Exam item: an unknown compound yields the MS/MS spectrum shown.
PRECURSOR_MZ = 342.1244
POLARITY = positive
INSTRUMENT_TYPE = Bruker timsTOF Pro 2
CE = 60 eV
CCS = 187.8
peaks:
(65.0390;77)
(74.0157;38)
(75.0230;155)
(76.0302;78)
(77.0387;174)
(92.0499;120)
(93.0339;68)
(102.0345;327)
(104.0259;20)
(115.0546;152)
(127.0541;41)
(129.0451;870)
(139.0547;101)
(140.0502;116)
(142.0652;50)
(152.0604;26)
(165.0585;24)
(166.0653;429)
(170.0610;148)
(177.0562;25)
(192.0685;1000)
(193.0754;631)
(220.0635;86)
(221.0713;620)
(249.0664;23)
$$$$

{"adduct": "[M+H]+", "formula": "C21H15N3O2", "smiles": "O=C(Nc1ccccc1)c1cccc(Oc2cnc3ccccc3n2)c1"}
